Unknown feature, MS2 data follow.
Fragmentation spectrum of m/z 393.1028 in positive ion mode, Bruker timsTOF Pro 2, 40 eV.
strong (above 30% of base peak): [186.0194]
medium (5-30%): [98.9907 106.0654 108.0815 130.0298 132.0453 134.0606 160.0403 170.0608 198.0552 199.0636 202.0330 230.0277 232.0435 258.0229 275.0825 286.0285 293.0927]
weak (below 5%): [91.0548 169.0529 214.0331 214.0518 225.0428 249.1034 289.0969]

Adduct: [M+H]+
Formula: C20H16N4O3S
Groups: amide; benzene ring; furan
Smiles: Cc1ccc(NC(=O)c2oc3ccccc3c2NC(=O)c2snnc2C)cc1
Name: 4-methyl-N-{2-[(4-methylphenyl)carbamoyl]-1-benzofuran-3-yl}-1,2,3-thiadiazole-5-carboxamide
